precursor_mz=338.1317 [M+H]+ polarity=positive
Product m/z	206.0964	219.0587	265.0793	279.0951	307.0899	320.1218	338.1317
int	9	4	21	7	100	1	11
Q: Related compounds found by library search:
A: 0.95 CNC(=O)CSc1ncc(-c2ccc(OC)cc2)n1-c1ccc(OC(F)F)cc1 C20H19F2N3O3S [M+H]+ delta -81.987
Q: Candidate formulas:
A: C9H17F2N9OS (-0.2 ppm), C11H20F5N3OS (-0.9 ppm), C19H19N3OS (-1.4 ppm), C13H24ClF4NS (-2.9 ppm), C10H19N5O8 (+3.1 ppm); 29 CHNOPSFCl formulas within 5 ppm
Q: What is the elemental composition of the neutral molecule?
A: C19H19N3OS
Q: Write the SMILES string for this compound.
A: CNC(=O)CSc1ncc(-c2ccccc2)n1-c1ccccc1C
Q: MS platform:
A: Orbitrap ID-X
Q: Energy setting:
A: 30% (normalized)
